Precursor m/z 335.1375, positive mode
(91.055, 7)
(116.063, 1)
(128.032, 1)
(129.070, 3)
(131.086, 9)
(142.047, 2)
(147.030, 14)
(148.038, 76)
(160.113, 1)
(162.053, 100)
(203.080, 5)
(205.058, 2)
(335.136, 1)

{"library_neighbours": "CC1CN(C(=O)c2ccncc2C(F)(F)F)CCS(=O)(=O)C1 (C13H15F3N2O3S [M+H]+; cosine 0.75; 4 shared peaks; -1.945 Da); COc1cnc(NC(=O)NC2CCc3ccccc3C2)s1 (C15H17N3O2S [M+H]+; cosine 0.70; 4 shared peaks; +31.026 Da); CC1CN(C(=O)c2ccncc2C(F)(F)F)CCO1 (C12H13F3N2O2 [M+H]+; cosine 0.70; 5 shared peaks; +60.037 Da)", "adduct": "[M+H]+", "candidate_formulas": "C15H18F4N2O2 (-0.6 ppm), C10H19ClF4N6 (+1.9 ppm), C18H17F3N2O (+2.8 ppm), C17H25ClF2S (-9.4 ppm); 61 CHNOPSFCl formulas within 10 ppm", "formula": "C18H17F3N2O", "smiles": "CN(C(=O)c1ccncc1C(F)(F)F)C1CC(c2ccccc2)C1", "instrument": "Bruker timsTOF Pro 2", "collision_energy": "40 eV", "ccs": "182.6"}
